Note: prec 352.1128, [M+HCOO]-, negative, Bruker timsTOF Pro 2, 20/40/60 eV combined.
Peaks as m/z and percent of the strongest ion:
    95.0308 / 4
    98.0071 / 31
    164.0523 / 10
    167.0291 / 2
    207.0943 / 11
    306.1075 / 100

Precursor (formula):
C16H19FN3O3S-
Assign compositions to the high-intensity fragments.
306.1075 C15H17FN3OS-, 207.0943 C11H12FN2O-, 164.0523 C9H7FNO-, 98.0071 C4H4NS-, 95.0308 C6H4F-
Formula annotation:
C15H18FN3OS
Number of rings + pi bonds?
8
What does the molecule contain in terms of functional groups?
urea, benzene ring, thiazole, aryl fluoride
Elucidated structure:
Cc1csc(C(C)NC(=O)NC(C)c2ccc(F)cc2)n1
